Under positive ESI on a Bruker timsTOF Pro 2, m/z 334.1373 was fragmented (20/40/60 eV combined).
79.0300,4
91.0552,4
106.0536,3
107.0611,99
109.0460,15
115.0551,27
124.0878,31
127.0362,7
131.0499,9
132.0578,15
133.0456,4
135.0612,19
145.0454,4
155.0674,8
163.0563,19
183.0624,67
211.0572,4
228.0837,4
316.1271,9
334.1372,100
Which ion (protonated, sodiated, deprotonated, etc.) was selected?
[M+H]+
Neutral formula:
C17H17F2N3O2
Double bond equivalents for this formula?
10
SMILES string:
CC(NC(=O)C1Cc2ccccc2OC1C(F)F)c1cnccn1
